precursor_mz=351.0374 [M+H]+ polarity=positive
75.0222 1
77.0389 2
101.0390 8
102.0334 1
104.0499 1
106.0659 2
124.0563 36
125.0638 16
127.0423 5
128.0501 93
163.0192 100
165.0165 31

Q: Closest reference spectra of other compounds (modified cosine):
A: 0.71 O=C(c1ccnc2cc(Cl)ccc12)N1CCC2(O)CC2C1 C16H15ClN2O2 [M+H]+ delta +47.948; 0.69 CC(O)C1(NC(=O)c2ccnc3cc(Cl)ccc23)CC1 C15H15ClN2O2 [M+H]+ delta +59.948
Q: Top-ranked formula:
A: C16H12ClFN2O2S
Q: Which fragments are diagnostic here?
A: 77.0389 = phenyl
Q: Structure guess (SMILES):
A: Cc1ccc(NS(=O)(=O)c2ccc(Cl)c3ncccc23)c(F)c1
Q: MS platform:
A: Bruker timsTOF Pro 2
Q: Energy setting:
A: 60 eV
Q: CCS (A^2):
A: 171.5
